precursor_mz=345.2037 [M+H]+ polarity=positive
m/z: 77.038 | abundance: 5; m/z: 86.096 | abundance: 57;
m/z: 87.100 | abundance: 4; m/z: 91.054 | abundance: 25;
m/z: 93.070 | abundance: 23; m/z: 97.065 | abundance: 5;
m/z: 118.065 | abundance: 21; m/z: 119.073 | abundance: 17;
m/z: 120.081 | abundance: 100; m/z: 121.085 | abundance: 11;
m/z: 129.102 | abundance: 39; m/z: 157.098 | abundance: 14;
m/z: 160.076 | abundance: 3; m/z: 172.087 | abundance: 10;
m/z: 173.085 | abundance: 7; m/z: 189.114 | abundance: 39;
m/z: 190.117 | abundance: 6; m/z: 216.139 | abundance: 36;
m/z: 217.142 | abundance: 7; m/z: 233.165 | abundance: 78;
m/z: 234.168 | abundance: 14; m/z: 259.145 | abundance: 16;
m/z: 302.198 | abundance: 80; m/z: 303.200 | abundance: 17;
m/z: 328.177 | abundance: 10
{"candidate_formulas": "C17H24N6O2 (+1.0 ppm), C17H32N2OS2 (+2.4 ppm), C18H33O2PS (+7.4 ppm); 36 CHNOPSFCl formulas within 10 ppm", "formula": "C17H24N6O2", "neutral_losses": "CHNO (isocyanic acid) to 302.198", "smiles": "CC(C)CC(NC(N)=O)C(=O)NCc1ccc(Cn2cncn2)cc1", "instrument": "Bruker timsTOF Pro 2", "collision_energy": "stepped 20/40/60 eV", "ccs": "179.8"}
